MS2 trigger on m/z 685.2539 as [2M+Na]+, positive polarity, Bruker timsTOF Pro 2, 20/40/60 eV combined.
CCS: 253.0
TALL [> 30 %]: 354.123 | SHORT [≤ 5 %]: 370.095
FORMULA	C20H17N3O2
